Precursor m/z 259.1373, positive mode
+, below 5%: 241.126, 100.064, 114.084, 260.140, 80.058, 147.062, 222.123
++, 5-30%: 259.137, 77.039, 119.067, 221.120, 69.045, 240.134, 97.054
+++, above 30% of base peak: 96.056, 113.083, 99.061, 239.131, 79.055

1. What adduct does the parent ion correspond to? [M+H]+
2. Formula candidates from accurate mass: C11H16F2N4O (+3.1 ppm), C9H21F2N2O2P (-3.3 ppm), C11H19FN4S (-5.5 ppm); 10 CHNOPSFCl formulas within 10 ppm
3. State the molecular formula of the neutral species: C11H16F2N4O
4. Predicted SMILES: Cn1cnc(CNC(=O)C2CCC(F)(F)CC2)n1
5. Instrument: Bruker timsTOF Pro 2
6. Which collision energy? 20/40/60 eV combined
7. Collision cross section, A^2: 160.9
